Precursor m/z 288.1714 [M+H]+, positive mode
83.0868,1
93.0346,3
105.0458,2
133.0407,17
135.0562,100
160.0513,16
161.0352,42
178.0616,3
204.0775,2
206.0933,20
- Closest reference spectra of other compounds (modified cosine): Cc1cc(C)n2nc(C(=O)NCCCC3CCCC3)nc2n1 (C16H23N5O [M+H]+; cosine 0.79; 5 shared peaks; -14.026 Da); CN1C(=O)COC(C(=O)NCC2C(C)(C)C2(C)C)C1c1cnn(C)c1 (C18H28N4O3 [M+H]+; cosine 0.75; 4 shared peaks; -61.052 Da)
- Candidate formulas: C8H23ClFN7O (+1.6 ppm), C16H21N3O2 (+2.6 ppm), C13H25ClF3N (+4.7 ppm), C11H21F4N3O (+7.1 ppm); 14 CHNOPSFCl formulas within 10 ppm
- Formula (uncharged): C16H21N3O2
- Key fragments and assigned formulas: 206.0933 C10H12N3O2+, 161.0352 C8H5N2O2+, 160.0513 C8H6N3O+, 135.0562 C7H7N2O+, 133.0407 C7H5N2O+
- Which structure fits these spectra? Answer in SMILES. CCN(C(=O)c1ccc2oc(N)nc2c1)C1CCCCC1
- Instrument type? Bruker timsTOF Pro 2
- Energy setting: 40 eV
- CCS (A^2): 169.3
